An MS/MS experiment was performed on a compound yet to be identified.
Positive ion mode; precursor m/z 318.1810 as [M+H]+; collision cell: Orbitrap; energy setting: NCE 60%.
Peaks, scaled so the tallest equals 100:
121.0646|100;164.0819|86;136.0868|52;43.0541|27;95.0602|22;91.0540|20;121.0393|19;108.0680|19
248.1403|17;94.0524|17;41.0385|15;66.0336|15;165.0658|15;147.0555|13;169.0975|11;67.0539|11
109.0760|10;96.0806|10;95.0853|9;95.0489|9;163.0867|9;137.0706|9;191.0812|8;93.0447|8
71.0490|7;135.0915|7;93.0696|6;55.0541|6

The [M+H]+ assignment implies a neutral mass of 318.1810 - 1.0073 = 317.1737 Da.
Considering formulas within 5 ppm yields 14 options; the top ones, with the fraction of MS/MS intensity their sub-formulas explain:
C17H23N3O3 -0.7 ppm, 100%
C11H24N7O2P +2.6 ppm, 96%
C10H23N9OS -2.8 ppm, 98%
Parsimony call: C17H23N3O3 (-0.7 ppm, RDBE 8) beats C10H23N9OS, which covers the fragments equally but needs more heteroatom kinds.
Candidate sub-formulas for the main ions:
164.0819 C8H10N3O+, loss of C9H14O2
136.0868 C7H10N3+, loss of C10H14O3
121.0646 C8H9O+, loss of C9H15N3O2
95.0602 C5H7N2+, loss of C12H17NO3
43.0541 C3H7+, loss of C14H17N3O3
Likely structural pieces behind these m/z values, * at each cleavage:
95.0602 *Nc1cc(*)ccn1
The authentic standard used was N-[4-(3-cyclopropylmorpholine-4-carbonyl)pyridin-2-yl]-2-methylpropanamide, C17H23N3O3, SMILES CC(C)C(=O)Nc1cc(C(=O)N2CCOCC2C2CC2)ccn1.
